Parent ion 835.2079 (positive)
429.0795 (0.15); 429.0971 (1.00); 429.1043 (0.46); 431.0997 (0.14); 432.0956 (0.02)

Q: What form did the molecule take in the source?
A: [2M+Na]+
Q: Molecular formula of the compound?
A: C21H18N4O3S
Q: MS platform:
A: Bruker timsTOF Pro 2
Q: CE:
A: 20 eV
